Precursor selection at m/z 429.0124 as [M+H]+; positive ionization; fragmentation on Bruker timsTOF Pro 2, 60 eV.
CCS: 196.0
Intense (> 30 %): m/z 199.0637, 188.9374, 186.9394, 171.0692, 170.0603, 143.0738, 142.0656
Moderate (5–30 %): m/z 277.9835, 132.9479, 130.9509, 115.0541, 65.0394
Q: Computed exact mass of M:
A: 428.0042
Q: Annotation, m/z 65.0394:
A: C5H5+
Q: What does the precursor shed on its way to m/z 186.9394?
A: C10H14N2O3S
Q: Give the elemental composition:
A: C16H17BrN2O5S
Q: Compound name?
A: 5-bromo-3-methyl-N-[4-(morpholine-4-sulfonyl)phenyl]furan-2-carboxamide
Q: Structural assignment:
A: Cc1cc(Br)oc1C(=O)Nc1ccc(S(=O)(=O)N2CCOCC2)cc1
